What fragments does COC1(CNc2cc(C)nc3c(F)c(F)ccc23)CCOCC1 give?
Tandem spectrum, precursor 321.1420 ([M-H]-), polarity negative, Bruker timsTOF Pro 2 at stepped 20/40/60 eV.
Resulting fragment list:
strong (>30%): 193.0588 [C10H7F2N2-] 259.1058 [C15H13F2N2-] 289.1167 [C16H15F2N2O-] 321.1431 [C17H19F2N2O2-]
medium (5-30%): 178.0483 [C10H6F2N-] 192.0549 271.1068 [C16H13F2N2-]
weak (<5%): 153.0269
Collision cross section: 177.7
